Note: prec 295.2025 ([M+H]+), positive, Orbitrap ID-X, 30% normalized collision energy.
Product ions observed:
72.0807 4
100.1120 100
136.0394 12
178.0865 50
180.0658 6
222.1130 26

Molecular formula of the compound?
C16H26N2O3
Likely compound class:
Benzene and substituted derivatives / Benzoic acids and derivatives
Canonical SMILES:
CCCOc1ccc(C(=O)OCCN(CC)CC)cc1N
Name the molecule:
proparacaine
